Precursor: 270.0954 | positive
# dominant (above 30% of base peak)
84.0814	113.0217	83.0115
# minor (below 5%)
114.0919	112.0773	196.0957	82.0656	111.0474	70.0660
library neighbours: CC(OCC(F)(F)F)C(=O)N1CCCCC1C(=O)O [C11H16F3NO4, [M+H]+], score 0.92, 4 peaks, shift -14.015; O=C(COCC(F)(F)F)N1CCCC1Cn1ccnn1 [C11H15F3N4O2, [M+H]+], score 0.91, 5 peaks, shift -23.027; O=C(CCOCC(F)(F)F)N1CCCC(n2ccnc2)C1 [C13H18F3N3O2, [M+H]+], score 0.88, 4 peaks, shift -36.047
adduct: [M+H]+
candidate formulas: C10H14F3NO4 (+2.3 ppm), C8H11N7O4 (+3.2 ppm), C8H11F4N5O (-6.9 ppm), C9H12FN7S (+8.3 ppm); 21 CHNOPSFCl formulas within 10 ppm
formula: C10H14F3NO4
fragments: 113.0217 C3H4F3O+, 84.0814 C5H10N+, 83.0115 C2H2F3+
smiles: O=C(O)C1CCCCN1C(=O)COCC(F)(F)F
instrument: Bruker timsTOF Pro 2
collision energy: 60 eV
ccs: 152.4
